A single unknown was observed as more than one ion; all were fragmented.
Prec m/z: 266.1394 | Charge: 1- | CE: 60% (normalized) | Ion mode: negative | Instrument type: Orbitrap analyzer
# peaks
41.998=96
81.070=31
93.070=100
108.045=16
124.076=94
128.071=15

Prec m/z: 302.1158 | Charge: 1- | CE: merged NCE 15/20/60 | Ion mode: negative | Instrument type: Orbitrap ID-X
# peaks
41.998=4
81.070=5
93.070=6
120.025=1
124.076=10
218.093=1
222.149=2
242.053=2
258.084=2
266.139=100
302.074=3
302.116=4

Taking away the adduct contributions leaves 267.1467 from 266.1394 as [M-H]-; 267.1464 from 302.1158 as [M+Cl]-.
{"formula": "C14H21NO4", "fragments": "from the [M+Cl]- precursor, 266.139 C14H20NO4-; 124.076 C7H10NO-; 93.070 C7H9-; 81.070 C6H9-; 41.998 CNO-", "smiles": "O=C(O)C1CCCN(C(=O)C2CC23CCOCC3)C1"}
